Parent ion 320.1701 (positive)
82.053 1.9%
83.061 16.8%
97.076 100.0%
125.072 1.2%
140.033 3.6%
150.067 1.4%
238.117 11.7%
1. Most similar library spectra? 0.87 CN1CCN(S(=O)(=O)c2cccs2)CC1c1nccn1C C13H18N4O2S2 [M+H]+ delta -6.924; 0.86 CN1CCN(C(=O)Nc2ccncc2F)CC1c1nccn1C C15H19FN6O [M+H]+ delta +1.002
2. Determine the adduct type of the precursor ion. [M+H]+
3. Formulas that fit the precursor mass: C9H22N9O2P (-1.8 ppm), C13H20F3N5O (+2.6 ppm), C15H29NO2S2 (-3.6 ppm), C13H26ClN5S (+9.6 ppm); 21 CHNOPSFCl formulas within 10 ppm
4. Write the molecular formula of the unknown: C13H20F3N5O
5. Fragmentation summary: 238.117 C9H15F3N3O+; 140.033 C4H5F3NO+; 97.076 C5H9N2+; 83.061 C4H7N2+
6. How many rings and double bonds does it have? 5
7. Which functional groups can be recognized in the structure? tertiary amine; urea; piperazine; imidazole; trifluoromethyl
8. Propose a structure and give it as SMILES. CN(CC(F)(F)F)C(=O)N1CCN(C)C(c2nccn2C)C1
9. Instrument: Bruker timsTOF Pro 2
10. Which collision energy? 40 eV
11. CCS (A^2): 162.9
